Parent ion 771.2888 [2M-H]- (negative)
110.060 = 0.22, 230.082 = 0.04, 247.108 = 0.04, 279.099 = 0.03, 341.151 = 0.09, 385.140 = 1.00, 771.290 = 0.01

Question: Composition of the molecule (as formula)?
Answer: C20H22N2O6
Question: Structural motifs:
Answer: carboxylic acid, amide, lactam, methoxy, benzene ring, furan
Question: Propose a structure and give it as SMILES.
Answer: COc1ccc(CN2CC(C(=O)NCc3cc(C(=O)O)c(C)o3)CC2=O)cc1
Question: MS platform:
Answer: Bruker timsTOF Pro 2
Question: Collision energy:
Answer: 20/40/60 eV combined
Question: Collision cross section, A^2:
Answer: 266.3
